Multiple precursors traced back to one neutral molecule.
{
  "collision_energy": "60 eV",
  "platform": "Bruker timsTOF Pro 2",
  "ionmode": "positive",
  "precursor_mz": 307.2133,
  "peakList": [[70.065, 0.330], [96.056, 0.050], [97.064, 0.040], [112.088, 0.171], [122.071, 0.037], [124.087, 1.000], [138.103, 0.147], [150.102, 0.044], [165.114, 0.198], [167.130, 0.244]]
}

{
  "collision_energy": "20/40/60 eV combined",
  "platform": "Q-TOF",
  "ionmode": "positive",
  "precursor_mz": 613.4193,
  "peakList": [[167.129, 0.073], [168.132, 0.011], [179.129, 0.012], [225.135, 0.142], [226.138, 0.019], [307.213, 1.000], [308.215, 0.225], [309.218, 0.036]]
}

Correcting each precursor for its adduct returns 306.2060 from 307.2133 as [M+H]+, 306.2060 from 613.4193 as [2M+H]+.
Formula	C16H26N4O2
Fragments	from the [M+H]+ precursor, 167.130 C8H15N4+, 165.114 C8H13N4+, 124.087 C6H10N3+, 112.088 C5H10N3+, 70.065 C4H8N+
Smiles	CC(C)c1nnc2n1CCN(C(=O)COC1CCCCC1)C2
Name	2-(cyclohexyloxy)-1-[3-(propan-2-yl)-5H,6H,7H,8H-[1,2,4]triazolo[4,3-a]pyrazin-7-yl]ethan-1-one
